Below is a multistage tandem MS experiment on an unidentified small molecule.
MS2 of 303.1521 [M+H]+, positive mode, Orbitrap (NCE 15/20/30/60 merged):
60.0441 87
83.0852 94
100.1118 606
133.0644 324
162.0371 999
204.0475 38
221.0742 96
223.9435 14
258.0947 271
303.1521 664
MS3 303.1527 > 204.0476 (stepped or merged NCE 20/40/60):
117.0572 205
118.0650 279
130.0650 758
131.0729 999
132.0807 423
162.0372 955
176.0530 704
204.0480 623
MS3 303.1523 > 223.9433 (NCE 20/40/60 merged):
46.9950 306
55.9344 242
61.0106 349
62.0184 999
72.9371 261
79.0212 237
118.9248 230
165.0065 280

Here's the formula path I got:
C17H23N2OS+ -(C6H13N)-> C11H10NOS+
Assigned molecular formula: C17H22N2OS
Resolved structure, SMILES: Cn1cc(SCC(=O)NC2CCCCC2)c2ccccc21
